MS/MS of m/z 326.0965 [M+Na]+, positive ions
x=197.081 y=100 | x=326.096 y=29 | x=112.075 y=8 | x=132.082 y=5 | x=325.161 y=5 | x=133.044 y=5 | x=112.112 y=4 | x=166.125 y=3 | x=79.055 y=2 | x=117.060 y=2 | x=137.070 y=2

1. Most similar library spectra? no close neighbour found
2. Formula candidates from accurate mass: C17H15F2NO2 (+0.6 ppm), C12H15F6NO (+4.9 ppm), C12H18FN3O3S (+6.6 ppm), C8H17N9S2 (+8.1 ppm); 44 CHNOPSFCl formulas within 10 ppm
3. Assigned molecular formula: C17H15F2NO2
4. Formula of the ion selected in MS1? C17H15F2NNaO2+
5. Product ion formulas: 197.081 C11H12NNaO+
6. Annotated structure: O=C(NC1CC1)C(Oc1ccc(F)c(F)c1)c1ccccc1
7. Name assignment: N-cyclopropyl-2-(3,4-difluorophenoxy)-2-phenylacetamide
8. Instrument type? Bruker timsTOF Pro 2
9. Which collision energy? 20/40/60 eV combined
10. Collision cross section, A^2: 182.0
